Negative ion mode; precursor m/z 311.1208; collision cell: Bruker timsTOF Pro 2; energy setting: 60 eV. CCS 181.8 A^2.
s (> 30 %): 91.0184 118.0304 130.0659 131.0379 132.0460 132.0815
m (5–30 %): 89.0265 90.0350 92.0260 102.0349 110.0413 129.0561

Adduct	[M-H]-
Formula	C18H17FN2O2
Name	N-(2,3-dihydro-1H-inden-5-yl)-3-acetamido-4-fluorobenzamide
Smiles	CC(=O)Nc1cc(C(=O)Nc2ccc3c(c2)CCC3)ccc1F
